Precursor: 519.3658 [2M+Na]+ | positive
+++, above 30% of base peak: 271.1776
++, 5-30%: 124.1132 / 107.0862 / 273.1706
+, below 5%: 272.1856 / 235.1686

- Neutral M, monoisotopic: 248.1889
- Molecular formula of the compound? C15H24N2O
- Note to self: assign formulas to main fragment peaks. 271.1776 C15H24N2NaO+; 124.1132 C8H14N+; 107.0862 C8H11+
- Which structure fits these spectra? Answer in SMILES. C12CCC(C1)C1C(NC(=O)NC3(CC)CCC3)C21
- Instrument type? Bruker timsTOF Pro 2
- Which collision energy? 60 eV
- CCS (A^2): 248.6
